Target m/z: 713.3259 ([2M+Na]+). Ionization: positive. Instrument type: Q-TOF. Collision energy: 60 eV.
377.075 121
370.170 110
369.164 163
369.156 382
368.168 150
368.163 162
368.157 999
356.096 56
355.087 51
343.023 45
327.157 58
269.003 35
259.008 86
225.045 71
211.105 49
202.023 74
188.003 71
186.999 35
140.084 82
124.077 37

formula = C18H23N3O4
fragments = 124.077 C7H10NO+
smiles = COc1ccc(N2CC(C(=O)N(C)C3CCN(C)C3=O)CC2=O)cc1
